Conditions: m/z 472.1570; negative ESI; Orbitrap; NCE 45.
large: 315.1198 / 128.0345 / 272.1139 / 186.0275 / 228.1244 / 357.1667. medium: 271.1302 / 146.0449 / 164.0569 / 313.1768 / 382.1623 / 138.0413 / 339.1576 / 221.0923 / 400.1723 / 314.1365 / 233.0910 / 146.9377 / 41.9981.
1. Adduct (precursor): [M-H]-
2. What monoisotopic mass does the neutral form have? 473.1659
3. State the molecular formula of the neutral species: C20H23N7O7
4. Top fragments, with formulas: 400.1723 C18H22N7O4-, 382.1623 C18H20N7O3-, 357.1667 C17H21N6O3-, 339.1576 C17H19N6O2-, 314.1365 C14H16N7O2-, 221.0923 C11H13N2O3-, 146.0449 C5H8NO4-, 128.0345 C5H6NO3-
5. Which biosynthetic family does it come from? Alkaloids > Pseudoalkaloids > pteridine alkaloids
6. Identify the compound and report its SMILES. Nc1nc(=O)c2c([nH]1)NCC(CNc1ccc(C(=O)NC(CCC(=O)O)C(=O)O)cc1)N2C=O
7. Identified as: Calcium levofolinate
8. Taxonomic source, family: Hominidae
